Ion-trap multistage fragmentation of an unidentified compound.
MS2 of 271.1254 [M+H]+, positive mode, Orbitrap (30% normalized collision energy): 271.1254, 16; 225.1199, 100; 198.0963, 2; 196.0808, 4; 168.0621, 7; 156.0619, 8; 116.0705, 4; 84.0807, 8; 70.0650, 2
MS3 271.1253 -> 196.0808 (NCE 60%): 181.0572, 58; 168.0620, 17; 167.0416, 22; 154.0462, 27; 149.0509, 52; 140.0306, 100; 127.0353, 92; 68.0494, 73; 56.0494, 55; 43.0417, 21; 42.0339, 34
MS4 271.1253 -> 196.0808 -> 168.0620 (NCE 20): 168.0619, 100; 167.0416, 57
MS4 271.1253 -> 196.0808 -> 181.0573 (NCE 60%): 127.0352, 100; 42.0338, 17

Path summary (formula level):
C13H17F2N2O2+ -(C3H7O2)-> C10H10F2N2+ -(CH2N)-> C9H8F2N+
C13H17F2N2O2+ -(C3H7O2)-> C10H10F2N2+ -(CH3)-> C9H7F2N2+
- State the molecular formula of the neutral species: C13H16F2N2O2
- Name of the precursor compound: 2-[4-(2,5-difluorophenyl)piperazin-1-yl]propanoic acid
- Resolved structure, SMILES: c1(F)ccc(F)c(N2CCN(C(C)C(=O)O)CC2)c1
